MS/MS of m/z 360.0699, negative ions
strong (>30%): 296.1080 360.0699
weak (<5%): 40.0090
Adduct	[M-H]-
Formula	C18H16FNO4S
Name	Polmacoxib
Smiles	CC1(C)OC(c2ccc(S(N)(=O)=O)cc2)=C(c2cccc(F)c2)C1=O
Instrument	Orbitrap ID-X
Collision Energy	NCE 20%
